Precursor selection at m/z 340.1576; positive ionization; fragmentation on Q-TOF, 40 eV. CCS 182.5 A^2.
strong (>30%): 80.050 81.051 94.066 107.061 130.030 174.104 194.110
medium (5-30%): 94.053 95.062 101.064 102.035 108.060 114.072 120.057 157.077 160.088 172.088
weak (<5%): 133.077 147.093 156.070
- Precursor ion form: [M+H]+
- Possible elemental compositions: C12H26ClN5O2S (+2.2 ppm), C18H18FN5O (+2.3 ppm), C16H23FN3O2P (-2.6 ppm), C18H26FNS2 (+3.7 ppm), C15H24F3NO2S (+6.9 ppm); 41 CHNOPSFCl formulas within 10 ppm
- Formula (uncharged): C18H18FN5O
- Peak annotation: 194.110 C10H13FN3+, 157.077 C7H10FN2O+, 147.093 C6H12FN2O+, 130.030 C8H4NO+, 114.072 C6H9FN+, 101.064 C5H8FN+
- Canonical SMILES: N#Cc1ccc(C(=O)NCC2CC(F)CN2Cc2ncccn2)cc1
